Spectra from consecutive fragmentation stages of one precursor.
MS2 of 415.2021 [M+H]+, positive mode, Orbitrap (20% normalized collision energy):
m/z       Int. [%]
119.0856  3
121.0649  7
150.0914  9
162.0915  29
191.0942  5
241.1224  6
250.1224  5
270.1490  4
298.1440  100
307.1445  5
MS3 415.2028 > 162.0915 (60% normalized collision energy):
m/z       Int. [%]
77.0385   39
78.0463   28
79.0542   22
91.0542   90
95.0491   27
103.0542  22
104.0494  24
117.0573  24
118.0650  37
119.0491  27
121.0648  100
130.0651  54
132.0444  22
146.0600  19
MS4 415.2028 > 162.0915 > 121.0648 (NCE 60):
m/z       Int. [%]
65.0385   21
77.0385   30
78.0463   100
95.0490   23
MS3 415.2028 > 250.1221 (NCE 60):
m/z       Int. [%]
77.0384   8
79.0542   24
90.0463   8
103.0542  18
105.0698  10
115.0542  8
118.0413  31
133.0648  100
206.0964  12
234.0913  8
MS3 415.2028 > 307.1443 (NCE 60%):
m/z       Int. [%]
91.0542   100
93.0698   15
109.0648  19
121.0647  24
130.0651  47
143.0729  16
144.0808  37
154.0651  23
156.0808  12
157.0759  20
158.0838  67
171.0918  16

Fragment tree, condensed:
C26H27N2O3+ -(C16H15NO2)-> C10H12NO+ -(C2H3N)-> C8H9O+
C26H27N2O3+ -(C9H11NO2)-> C17H16NO+
C26H27N2O3+ -(C7H8O)-> C19H19N2O2+
Formula	C26H26N2O3
Smiles	COc1ccc(C(CNC(=O)COc2ccccc2C)c2c[nH]c3ccccc23)cc1
